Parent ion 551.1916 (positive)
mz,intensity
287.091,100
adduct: [2M+Na]+
formula: C15H12N4O
instrument: Bruker timsTOF Pro 2
collision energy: 20/40/60 eV combined
ccs: 255.1
